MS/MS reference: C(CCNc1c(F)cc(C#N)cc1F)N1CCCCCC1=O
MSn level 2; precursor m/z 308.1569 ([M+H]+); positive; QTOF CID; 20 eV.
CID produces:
pic 154.1233 intensité 100
pic 126.0921 intensité 6
pic 98.0977 intensité 2
Ion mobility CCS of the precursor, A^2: 171.9
